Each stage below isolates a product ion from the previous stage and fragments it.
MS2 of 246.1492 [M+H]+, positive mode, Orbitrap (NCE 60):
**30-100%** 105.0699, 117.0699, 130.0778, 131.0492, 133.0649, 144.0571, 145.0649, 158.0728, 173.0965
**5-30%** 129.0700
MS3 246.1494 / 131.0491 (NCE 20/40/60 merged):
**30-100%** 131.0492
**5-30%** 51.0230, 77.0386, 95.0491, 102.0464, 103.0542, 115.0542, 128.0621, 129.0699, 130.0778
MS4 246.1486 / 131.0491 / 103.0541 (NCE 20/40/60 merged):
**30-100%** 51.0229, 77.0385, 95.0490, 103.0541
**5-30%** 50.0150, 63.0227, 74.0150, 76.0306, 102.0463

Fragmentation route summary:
C15H20NO2+, minus C6H13NO gives C9H7O+, minus CO gives C8H7+
Question: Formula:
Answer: C15H19NO2
Question: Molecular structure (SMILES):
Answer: CCC(=O)NCC1CC1c1cccc2c1CCO2
Question: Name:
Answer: Tasimelteon
